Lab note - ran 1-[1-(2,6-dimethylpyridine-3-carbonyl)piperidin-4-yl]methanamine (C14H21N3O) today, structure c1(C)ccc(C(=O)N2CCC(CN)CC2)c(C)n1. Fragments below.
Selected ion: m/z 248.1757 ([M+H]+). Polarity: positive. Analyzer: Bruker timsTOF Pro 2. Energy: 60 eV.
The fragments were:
  106.066=100 <C7H8N+>
  77.039=58 <C6H5+>
  79.055=30 <C6H7+>
  91.042=20 <C6H5N+>
  108.082=8 <C7H10N+>
  134.060=7 <C8H8NO+>
  93.057=6 <C6H7N+>
  78.035=6 <C5H4N+>
  80.050=5 <C5H6N+>
  98.097=5 <C6H12N+>
  136.076=4 <C8H10NO+>
  105.058=3 <C7H7N+>
  89.038=3 <C7H5+>
  91.055=3 <C7H7+>
  116.050=3 <C8H6N+>
  104.050=2 <C7H6N+>
  92.050=2 <C6H6N+>
